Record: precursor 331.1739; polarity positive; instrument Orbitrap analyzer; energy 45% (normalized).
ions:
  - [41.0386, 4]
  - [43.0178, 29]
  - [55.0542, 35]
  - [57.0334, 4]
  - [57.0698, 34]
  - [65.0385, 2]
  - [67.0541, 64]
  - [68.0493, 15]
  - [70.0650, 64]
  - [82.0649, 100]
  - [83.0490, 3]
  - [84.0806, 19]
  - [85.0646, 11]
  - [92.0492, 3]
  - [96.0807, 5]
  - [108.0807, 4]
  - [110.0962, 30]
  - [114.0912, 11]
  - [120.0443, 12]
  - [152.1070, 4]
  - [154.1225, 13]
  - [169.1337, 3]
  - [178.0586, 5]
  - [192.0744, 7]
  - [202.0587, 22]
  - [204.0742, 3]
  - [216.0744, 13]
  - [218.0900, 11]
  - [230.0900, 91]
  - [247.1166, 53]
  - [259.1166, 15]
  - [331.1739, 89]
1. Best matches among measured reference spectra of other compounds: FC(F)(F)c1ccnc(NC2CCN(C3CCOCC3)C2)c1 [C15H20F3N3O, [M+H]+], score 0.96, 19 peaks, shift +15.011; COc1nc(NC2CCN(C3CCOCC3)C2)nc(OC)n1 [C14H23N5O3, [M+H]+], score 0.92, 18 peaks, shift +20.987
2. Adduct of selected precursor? [M+H]+
3. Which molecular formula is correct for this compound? C15H21F3N4O
4. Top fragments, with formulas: 247.1166 C10H14F3N4+, 230.0900 C10H11F3N3+, 82.0649 C5H8N+, 70.0650 C4H8N+, 67.0541 C5H7+
5. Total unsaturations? 6
6. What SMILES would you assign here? Cc1nc(NC2CCN(C3CCOCC3)C2)cc(C(F)(F)F)n1
